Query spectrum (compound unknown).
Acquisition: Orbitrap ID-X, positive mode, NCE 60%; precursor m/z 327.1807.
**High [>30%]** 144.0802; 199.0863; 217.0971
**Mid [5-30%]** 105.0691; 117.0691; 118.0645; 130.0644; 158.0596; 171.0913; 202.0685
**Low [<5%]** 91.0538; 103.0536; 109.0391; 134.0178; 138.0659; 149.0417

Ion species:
[M+H]+
Candidate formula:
C18H22N4O2
Assigned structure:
C1C(=O)N(C)C(C)CN1C(=O)c1nc(-c2cccc(C)c2)[nH]c1C
Identify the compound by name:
1,6-dimethyl-4-[5-methyl-2-(3-methylphenyl)-1H-imidazole-4-carbonyl]piperazin-2-one
